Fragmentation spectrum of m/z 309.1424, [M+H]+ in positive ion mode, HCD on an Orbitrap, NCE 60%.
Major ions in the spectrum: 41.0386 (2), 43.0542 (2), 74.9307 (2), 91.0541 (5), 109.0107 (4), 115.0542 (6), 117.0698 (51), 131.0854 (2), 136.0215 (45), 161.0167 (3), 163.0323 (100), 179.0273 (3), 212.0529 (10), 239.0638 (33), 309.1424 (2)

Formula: C19H20N2S
Smiles: CC(C)C1CN2C(=NC1c1ccccc1)Sc1ccccc12
